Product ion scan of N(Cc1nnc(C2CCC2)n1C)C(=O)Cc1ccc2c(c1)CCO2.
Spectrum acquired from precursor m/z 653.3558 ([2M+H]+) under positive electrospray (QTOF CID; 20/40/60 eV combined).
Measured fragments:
150.103; 4 "C8H12N3+"
167.130; 22 "C8H15N4+"
327.183; 100 "C18H23N4O2+"
Collision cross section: 243.4
